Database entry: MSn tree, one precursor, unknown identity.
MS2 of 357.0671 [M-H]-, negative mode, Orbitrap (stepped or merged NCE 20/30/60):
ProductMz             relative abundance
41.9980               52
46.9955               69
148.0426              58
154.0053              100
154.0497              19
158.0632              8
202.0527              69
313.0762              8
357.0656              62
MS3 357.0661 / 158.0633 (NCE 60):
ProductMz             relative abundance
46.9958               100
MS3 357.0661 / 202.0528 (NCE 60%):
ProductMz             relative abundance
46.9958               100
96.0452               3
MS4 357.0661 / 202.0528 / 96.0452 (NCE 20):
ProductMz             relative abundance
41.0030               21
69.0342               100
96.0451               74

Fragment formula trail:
C15H18ClN2O4S-, minus C8H6ClNO3 gives C7H12NOS-
C15H18ClN2O4S-, minus C7H6ClNO gives C8H12NO3S-, minus C3H6O2S gives C5H6NO-
Formula	C15H19ClN2O4S
Smiles	CSCCC(NC(=O)CCNC(=O)c1ccc(Cl)cc1)C(=O)O
